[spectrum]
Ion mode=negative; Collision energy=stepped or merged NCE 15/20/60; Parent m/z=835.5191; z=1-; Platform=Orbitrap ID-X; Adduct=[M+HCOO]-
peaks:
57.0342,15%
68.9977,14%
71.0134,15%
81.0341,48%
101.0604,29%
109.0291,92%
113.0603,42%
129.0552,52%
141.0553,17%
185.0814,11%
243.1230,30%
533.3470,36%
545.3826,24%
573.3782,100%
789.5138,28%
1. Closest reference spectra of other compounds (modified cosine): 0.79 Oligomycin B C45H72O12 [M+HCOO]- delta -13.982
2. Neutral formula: C45H74O11
3. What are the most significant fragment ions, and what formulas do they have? 789.5138 C45H73O11-, 573.3782 C34H53O7-, 533.3470 C31H49O7-, 129.0552 C6H9O3-, 113.0603 C6H9O2-, 109.0291 C6H5O2-, 101.0604 C5H9O2-, 81.0341 C5H5O-
4. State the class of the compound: Phenylpropanoids and polyketides / Macrolides and analogues
5. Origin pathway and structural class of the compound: Polyketides; Macrolides
6. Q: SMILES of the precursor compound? CCC1C=CC=CCC(C)C(O)C(C)(O)C(=O)C(C)C(O)C(C)C(=O)C(C)C(O)C(C)C=CC(=O)OC2C(C)C(CC1)OC1(CCC(C)C(CC(C)O)O1)C2C
7. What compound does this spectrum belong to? Oligomycin A
8. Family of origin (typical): Streptomycetaceae
